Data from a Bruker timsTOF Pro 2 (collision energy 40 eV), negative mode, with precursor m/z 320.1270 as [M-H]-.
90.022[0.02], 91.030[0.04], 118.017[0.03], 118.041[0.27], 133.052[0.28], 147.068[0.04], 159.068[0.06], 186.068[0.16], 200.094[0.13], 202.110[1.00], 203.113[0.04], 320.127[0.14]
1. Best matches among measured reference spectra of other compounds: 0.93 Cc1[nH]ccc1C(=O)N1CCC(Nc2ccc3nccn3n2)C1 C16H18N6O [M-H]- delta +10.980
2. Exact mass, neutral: 321.1338
3. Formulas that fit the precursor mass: C13H24FN3OS2 (-0.6 ppm), C16H15N7O (+1.5 ppm), C15H20ClN5O (-4.2 ppm), C12H23N3O5S (-4.9 ppm), C10H19F4N3O4 (+9.7 ppm); 43 CHNOPSFCl formulas within 10 ppm
4. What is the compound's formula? C16H15N7O
5. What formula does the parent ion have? C16H14N7O-
6. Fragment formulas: 202.110 C10H12N5-, 200.094 C10H10N5-, 186.068 C10H8N3O-, 133.052 C6H5N4-, 118.041 C6H4N3-
7. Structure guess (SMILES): N#Cc1cc(C(=O)N2CCC(Nc3ccc4nccn4n3)C2)c[nH]1
